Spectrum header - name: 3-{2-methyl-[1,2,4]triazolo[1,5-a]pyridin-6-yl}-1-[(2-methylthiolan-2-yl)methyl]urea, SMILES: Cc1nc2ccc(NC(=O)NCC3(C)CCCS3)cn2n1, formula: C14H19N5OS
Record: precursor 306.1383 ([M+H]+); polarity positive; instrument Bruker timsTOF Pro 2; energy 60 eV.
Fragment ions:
Strong at m/z 175.0622 [C8H7N4O+].
Medium at m/z 119.0247,107.0244,134.0354,106.0407,149.0832 [C7H9N4+],108.0564,91.0292,81.0456 [C4H5N2+].
Weak at m/z 79.0294 [C4H3N2+],160.0390 [C7H4N4O+],132.0567 [C7H6N3+],148.0515.
Collision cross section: 177.8
